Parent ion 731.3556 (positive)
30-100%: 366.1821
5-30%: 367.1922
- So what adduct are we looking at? [2M+H]+
- Monoisotopic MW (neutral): 365.1739
- Which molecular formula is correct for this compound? C21H23N3O3
- Rings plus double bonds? 12
- Best-matching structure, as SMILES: CC1CN(C(=O)C2CCN(C(=O)c3ccccc3)CC2)c2cccnc2O1
- Which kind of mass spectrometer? Bruker timsTOF Pro 2
- Energy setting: 20 eV
- CCS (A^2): 284.1
